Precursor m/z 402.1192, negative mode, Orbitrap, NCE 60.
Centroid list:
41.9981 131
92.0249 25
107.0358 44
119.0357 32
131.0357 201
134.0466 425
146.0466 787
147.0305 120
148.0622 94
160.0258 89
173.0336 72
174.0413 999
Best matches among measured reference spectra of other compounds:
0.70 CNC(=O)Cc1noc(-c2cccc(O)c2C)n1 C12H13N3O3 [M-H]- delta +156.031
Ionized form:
[M-H]-
Q: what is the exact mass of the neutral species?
403.1281
Elemental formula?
C21H17N5O4
Which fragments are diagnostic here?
134.0466 = deprotonated adenine, 41.9981 = cyanate
Elucidated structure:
O=C(O)Cn1cnc2c(NC(=O)OC(c3ccccc3)c3ccccc3)ncnc21
